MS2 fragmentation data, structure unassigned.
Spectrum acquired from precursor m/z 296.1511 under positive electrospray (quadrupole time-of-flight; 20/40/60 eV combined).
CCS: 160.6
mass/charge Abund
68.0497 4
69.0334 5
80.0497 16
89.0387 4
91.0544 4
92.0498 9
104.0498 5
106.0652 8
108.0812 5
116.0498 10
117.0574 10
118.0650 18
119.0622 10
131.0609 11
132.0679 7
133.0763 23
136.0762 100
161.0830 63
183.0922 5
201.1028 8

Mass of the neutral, [M+H]+ basis: 296.1511 - 1.0073 = 295.1438 Da
Filtering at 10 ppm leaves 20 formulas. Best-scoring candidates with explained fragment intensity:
C16H17N5O +1.7 ppm, 97%
C13H18FN5O2 -2.1 ppm, 99%
C14H22N3O2P -3.9 ppm, 99%
Tied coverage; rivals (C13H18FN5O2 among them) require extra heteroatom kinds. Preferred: C16H17N5O, +1.7 ppm, RDBE 11.
Consistent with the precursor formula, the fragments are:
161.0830 C8H9N4+, loss of C8H9NO
136.0762 C8H10NO+, loss of C8H8N4
133.0763 C8H9N2+, loss of C8H9N3O
131.0609 C8H7N2+, loss of C8H11N3O
118.0650 C8H8N+, loss of C8H10N4O
117.0574 C8H7N+, loss of C8H11N4O
80.0497 C5H6N+, loss of C11H12N4O
The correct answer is 4-(1H-pyrrol-1-yl)-N-[2-(1H-1,2,3-triazol-1-yl)phenyl]butanamide, C16H17N5O, SMILES O=C(CCCn1cccc1)Nc1ccccc1-n1ccnn1.
